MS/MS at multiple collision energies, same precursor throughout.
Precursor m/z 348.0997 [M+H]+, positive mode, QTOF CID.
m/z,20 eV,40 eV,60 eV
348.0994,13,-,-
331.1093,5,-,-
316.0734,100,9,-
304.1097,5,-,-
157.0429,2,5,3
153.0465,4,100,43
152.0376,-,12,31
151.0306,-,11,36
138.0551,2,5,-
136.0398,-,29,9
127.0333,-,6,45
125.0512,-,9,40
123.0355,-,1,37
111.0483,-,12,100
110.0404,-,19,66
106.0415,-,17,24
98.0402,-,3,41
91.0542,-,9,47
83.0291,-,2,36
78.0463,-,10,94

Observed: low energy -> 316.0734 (C15H11FN3O4+) base peak; high energy -> 111.0483 (C6H6FN+) base peak.
Key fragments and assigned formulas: 316.0734 C15H11FN3O4+; 153.0465 C7H6FN2O+; 152.0376 C7H5FN2O+; 151.0306 C7H4FN2O+; 136.0398 C7H6NO2+; 125.0512 C6H6FN2+; 123.0355 C6H4FN2+; 111.0483 C6H6FN+
Empirical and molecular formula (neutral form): C16H14FN3O5
SMILES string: COC(=O)Nc1cc(NC(=O)Cc2ccc([N+](=O)[O-])cc2)ccc1F
